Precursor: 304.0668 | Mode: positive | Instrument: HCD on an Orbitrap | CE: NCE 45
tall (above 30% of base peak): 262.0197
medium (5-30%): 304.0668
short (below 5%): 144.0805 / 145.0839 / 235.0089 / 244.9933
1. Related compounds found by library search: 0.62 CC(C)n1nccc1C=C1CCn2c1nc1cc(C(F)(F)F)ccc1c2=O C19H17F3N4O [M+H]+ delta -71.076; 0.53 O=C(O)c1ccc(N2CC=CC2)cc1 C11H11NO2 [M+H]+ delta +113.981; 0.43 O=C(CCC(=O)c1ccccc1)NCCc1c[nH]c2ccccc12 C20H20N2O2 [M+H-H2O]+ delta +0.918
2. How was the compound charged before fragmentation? [M+H]+
3. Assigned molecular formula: C15H14ClN3S
4. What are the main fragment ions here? 262.0197 C12H9ClN3S+, 244.9933 C12H6ClN2S+
5. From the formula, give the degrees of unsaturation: 10
6. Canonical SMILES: CC(C)Nc1ncnc2cc(-c3ccc(Cl)cc3)sc12
